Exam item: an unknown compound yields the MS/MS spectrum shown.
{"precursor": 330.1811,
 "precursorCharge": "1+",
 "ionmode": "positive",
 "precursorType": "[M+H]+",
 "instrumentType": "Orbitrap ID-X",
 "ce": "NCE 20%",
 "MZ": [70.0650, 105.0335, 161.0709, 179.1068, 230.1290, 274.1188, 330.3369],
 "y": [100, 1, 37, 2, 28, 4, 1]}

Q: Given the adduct [M+H]+, what is the neutral mass? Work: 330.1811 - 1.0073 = 329.1738 Da.
The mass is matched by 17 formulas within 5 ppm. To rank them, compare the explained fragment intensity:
C18H23N3O3 -0.4 ppm, 100%
C12H24N7O2P +2.8 ppm, 100%
C14H27F3NO2P +2.0 ppm, 98%
C11H20FN9O2 +4.3 ppm, 97%
C11H23N9OS -2.4 ppm, 84%
Rather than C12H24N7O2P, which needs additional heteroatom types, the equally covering C18H23N3O3 is selected (-0.4 ppm, RDBE 9).
Sub-formulas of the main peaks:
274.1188 C14H16N3O3+, loss of butene (C4H8)
230.1290 C13H16N3O+, loss of C5H8O2 (Boc group as isobutene + CO2)
161.0709 C9H9N2O+, loss of C9H15NO2
70.0650 C4H8N+, loss of C14H16N2O3; pyrrolinium (proline/pyrrolidine immonium)
Structure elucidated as CC(C)(C)OC(=O)N1CCCC1Cc1nnc(-c2ccccc2)o1; its formula is C18H23N3O3.
